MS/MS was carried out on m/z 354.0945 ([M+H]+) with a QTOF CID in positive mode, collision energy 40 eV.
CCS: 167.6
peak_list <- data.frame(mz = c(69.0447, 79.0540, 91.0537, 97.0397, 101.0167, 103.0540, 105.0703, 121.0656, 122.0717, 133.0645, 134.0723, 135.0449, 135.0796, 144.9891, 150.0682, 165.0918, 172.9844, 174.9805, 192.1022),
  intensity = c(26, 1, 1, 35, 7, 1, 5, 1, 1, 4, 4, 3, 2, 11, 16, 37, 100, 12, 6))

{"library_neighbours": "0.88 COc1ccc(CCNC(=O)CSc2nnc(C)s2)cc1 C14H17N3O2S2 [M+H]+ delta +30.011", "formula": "C15H19N3O3S2", "groups": "amide; methoxy; thioether; benzene ring", "smiles": "COc1ccc(CCNC(=O)CSc2nnc(C)s2)cc1OC"}
